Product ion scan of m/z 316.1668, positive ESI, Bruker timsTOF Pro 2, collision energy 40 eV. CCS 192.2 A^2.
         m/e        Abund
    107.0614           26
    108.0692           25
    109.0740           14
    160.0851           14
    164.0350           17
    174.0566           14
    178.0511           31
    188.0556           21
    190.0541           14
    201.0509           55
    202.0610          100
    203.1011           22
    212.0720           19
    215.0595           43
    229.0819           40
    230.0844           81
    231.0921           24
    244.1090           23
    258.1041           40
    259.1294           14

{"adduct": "[M+H]+", "formula": "C17H21N3O3", "smiles": "CCOc1cc(NC(=O)c2cc(C)nc(C)n2)cc(OCC)c1"}
